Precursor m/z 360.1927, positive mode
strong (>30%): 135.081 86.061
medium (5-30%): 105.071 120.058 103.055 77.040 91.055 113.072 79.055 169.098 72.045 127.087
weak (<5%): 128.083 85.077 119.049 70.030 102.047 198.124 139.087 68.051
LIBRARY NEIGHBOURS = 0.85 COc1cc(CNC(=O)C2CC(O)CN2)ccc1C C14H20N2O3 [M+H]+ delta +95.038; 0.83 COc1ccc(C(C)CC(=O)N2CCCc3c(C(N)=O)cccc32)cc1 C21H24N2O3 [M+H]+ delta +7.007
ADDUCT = [M+H]+
NEUTRAL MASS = 359.1845
FORMULA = C19H25N3O4
RDBE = 9
SMILES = COc1cc(CC(=O)N2CCOC(c3nnc(C(C)C)o3)C2)ccc1C
INSTRUMENT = Bruker timsTOF Pro 2
COLLISION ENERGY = 60 eV
CCS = 180.8
